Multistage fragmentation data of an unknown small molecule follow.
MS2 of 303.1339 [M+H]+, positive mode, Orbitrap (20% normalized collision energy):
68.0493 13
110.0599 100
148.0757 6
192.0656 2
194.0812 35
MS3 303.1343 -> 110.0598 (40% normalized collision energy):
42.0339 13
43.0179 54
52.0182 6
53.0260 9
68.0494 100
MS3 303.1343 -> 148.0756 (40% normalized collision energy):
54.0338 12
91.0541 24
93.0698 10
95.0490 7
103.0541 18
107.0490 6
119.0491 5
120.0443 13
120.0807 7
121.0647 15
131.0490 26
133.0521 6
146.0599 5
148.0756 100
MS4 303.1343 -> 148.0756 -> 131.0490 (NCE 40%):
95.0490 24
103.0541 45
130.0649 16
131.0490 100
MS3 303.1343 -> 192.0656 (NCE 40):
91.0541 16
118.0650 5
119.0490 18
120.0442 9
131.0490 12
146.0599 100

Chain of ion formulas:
C16H19N2O4+ -(C10H11NO3)-> C6H8NO+
C16H19N2O4+ -(C7H9NO3)-> C9H10NO+ -(H3N)-> C9H7O+
C16H19N2O4+ -(C6H9NO)-> C10H10NO3+
formula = C16H18N2O4
smiles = c1(CN2CCOc3ccccc3C2C(=O)O)c(C)noc1C
